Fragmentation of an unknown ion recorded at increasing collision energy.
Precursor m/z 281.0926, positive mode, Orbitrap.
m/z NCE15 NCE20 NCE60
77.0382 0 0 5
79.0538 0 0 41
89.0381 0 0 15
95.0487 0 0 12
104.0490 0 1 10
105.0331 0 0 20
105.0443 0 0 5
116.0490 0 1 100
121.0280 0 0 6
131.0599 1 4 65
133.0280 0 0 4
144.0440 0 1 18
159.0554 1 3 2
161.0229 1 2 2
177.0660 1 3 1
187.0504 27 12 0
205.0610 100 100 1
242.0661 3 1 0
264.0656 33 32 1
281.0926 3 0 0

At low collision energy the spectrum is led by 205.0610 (C10H9N2O3+); at high energy, 116.0490 (C8H6N+) takes over.
Question: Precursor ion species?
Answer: [M+H]+
Question: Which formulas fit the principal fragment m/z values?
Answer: 264.0656 C16H10NO3+; 205.0610 C10H9N2O3+; 187.0504 C10H7N2O2+; 144.0440 C9H6NO+; 116.0490 C8H6N+; 95.0487 C6H7O+; 79.0538 C6H7+
Question: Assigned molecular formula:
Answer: C16H12N2O3
Question: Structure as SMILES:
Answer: NC(=O)c1nc(-c2ccccc2)oc1Oc1ccccc1
